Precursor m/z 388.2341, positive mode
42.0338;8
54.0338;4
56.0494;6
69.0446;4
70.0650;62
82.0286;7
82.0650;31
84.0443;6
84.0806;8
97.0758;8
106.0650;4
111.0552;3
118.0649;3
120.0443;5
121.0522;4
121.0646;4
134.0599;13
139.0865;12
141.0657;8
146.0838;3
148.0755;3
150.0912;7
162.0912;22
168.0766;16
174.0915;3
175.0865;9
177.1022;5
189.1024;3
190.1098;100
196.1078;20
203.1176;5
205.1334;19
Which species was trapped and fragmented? [M+H]+. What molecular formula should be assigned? C20H29N5O3. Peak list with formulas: 162.0912 C10H12NO+, 82.0650 C5H8N+, 70.0650 C4H8N+. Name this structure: urapidil. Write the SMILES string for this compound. N(CCCN1CCN(c2ccccc2OC)CC1)c1cc(=O)n(C)c(=O)n1C. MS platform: Orbitrap ID-X. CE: NCE 60%.
